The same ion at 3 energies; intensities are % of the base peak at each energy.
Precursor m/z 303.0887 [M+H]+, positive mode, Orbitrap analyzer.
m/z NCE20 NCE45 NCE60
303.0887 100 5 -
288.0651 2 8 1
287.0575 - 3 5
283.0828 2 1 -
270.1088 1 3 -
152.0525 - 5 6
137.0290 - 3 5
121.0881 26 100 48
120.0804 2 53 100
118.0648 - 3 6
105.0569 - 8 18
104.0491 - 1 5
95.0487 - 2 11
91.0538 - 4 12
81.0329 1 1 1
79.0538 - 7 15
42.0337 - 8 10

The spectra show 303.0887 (C12H14F3N4S+) as the strongest signal at low energy, with 120.0804 (C8H10N+) taking its place at high energy.
Which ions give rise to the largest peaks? 120.0804 C8H10N+, 91.0538 C7H7+, 79.0538 C6H7+, 42.0337 C2H4N+
Suggest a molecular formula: C12H13F3N4S
Structure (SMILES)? CN(C)c1cccc(-n2c(C(F)(F)F)nn(C)c2=S)c1
